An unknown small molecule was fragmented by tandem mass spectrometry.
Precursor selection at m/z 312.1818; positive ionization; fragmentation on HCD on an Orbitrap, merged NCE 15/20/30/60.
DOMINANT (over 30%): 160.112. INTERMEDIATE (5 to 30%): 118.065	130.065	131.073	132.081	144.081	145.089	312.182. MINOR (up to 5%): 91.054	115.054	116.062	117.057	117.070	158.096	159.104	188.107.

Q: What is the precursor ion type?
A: [M+H]+
Q: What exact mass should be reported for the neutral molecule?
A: 311.1746
Q: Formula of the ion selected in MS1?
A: C17H22N5O+
Q: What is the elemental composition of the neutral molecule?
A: C17H21N5O
Q: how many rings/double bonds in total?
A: 10
Q: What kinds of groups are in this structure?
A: amide, aniline nitrogen, benzene ring
Q: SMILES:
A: CN(C)c1ccc(C2(C(=O)N3CC(n4cncn4)C3)CC2)cc1
